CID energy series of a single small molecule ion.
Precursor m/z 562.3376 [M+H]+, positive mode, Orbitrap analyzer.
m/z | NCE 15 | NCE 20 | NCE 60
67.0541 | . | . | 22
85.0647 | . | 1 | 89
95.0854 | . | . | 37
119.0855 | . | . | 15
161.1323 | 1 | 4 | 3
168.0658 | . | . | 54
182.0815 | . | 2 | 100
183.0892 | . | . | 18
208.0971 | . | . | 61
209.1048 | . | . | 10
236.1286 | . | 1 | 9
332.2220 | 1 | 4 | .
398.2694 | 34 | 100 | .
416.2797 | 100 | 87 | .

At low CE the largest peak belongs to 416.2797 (C25H38NO4+); by high CE, 182.0815 (C9H12NO3+) is largest.
{"formula": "C31H47NO8", "class": "Prenol lipids / Sesquiterpenoids", "smiles": "CC=C(C)C(O)C(C)C=C(C)C=CCC(C)=CCc1nc(OC)c(OC)c(OC2OC(C)C(O)C(O)C2O)c1C", "name": "3'-Deoxytalopiericidin A1"}
